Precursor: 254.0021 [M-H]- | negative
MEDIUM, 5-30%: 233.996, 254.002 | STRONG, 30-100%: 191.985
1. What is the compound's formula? C11H7ClFNO3
2. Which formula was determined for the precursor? C11H6ClFNO3-
3. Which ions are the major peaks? 233.996 C11H5ClNO3-; 191.985 C9H3ClNO2-
4. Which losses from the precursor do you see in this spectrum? FH (hydrogen fluoride) to 233.996
5. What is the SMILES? Cc1onc(-c2c(F)cccc2Cl)c1C(=O)O
6. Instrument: Orbitrap ID-X
7. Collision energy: NCE 20
